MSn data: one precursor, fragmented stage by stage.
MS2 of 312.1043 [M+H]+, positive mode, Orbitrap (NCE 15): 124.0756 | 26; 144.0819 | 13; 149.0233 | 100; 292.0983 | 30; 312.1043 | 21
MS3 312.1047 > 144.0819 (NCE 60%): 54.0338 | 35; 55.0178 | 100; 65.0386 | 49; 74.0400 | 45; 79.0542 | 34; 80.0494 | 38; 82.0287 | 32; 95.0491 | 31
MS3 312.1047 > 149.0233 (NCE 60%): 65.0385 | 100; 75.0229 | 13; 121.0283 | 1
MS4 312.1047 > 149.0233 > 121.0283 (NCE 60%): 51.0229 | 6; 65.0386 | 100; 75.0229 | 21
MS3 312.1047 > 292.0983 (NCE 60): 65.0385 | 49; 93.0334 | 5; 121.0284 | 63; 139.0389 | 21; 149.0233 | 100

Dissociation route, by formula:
C15H16F2NO4+ -(C8H5FO3)-> C7H11FNO+
C15H16F2NO4+ -(C7H11F2NO)-> C8H5O3+ -(CO)-> C7H5O2+
C15H16F2NO4+ -(FH)-> C15H15FNO4+
{"formula": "C15H15F2NO4", "smiles": "O=C(O)c1cccc(C(=O)NCC23OCCCC2C3(F)F)c1"}
